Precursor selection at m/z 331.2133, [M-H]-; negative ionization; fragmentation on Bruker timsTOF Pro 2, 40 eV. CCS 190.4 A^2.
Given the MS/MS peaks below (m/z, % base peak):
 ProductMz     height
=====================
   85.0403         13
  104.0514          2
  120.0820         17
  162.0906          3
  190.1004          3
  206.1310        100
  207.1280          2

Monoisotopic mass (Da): 332.2212
Formula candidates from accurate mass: C18H28N4O2 (-2.0 ppm), C17H32O6 (+2.1 ppm), C11H28N10S (-4.0 ppm), C15H29FN4O3 (-5.4 ppm); 14 CHNOPSFCl formulas within 10 ppm
Which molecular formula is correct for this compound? C18H28N4O2
Fragment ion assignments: 206.1310 C11H16N3O-; 120.0820 C8H10N-; 85.0403 C3H5N2O-
Molecular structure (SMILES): CC(N)c1ccc(C(=O)NCCNC(=O)NC2CCCCC2)cc1
